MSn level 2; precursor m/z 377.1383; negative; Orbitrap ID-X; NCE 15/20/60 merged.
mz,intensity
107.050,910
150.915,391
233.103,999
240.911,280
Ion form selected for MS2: [M+Cl]-
Formula: C18H22N4O3
Which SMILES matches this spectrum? Cc1ccccc1OCc1nc(C#N)c(NCCN2CCOCC2)o1
